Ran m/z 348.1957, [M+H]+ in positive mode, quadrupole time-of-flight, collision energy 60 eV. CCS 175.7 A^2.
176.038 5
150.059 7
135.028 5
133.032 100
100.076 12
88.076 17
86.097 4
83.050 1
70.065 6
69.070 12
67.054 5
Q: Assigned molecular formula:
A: C15H29N3O4S
Q: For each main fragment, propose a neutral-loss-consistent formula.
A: 176.038 C6H10NO3S+; 150.059 C5H12NO2S+; 133.032 C5H9O2S+; 100.076 C5H10NO+; 88.076 C4H10NO+; 70.065 C4H8N+; 69.070 C5H9+; 67.054 C5H7+
Q: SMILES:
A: CC(C)C(CNC(=O)NCC1CCS(=O)(=O)C1)N1CCOCC1
